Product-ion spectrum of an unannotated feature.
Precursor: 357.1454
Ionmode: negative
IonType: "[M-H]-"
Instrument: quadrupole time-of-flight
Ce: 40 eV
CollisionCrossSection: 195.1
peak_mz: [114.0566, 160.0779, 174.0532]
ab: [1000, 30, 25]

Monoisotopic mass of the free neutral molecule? 358.1529. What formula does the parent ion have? C19H21N2O5-. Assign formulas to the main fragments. 160.0779 C10H10NO-; 114.0566 C5H8NO2-. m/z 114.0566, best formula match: C5H8NO2-. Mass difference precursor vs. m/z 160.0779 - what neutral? C9H11NO4. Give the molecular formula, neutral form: C19H22N2O5. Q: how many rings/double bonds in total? 10. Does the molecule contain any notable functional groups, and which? carboxylic acid, amide, benzene ring, pyrrolidine. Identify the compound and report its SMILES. Cc1noc(C)c1COc1ccc(CC(=O)N2CCCC2C(=O)O)cc1.
